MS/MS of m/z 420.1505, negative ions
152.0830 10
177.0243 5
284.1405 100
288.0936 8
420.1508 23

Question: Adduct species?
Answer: [M-H]-
Question: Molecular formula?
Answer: C22H23N5O2S
Question: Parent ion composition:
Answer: C22H22N5O2S-
Question: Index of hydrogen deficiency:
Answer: 14
Question: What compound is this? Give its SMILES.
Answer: O=C(Nc1nnc(-c2ccccn2)s1)C1CCN(C(=O)CCc2ccccc2)CC1
Question: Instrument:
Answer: Bruker timsTOF Pro 2
Question: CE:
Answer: 40 eV
Question: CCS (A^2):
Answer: 213.0
